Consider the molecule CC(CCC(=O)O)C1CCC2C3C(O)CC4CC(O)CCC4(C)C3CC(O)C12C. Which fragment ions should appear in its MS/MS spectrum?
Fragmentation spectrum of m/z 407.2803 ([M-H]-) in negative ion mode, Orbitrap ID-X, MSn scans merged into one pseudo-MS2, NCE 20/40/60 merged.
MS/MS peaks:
m/z 69.034: 7
m/z 287.201: 4
m/z 341.247: 8
m/z 343.263: 7
m/z 361.273: 11
m/z 407.279: 100
